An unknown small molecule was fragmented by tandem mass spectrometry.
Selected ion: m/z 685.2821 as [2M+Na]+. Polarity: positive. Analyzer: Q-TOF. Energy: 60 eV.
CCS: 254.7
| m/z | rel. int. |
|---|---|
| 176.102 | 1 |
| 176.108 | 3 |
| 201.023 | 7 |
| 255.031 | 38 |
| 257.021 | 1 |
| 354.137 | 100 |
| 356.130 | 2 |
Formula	C16H21N5OS
Smiles	CC1CCN(C(=O)C(C)Sc2n[nH]c(-c3ccccn3)n2)CC1
